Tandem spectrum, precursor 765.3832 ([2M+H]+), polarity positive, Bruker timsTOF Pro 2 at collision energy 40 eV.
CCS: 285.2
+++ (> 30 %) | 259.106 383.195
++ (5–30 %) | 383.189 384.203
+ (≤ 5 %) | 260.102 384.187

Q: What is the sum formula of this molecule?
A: C20H25F3N2O2
Q: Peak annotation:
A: 259.106 C12H14F3N2O+
Q: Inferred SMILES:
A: C1CN(C(=O)c2cccc(C(F)(F)F)c2)CCN1C(=O)CC1CCCCC1
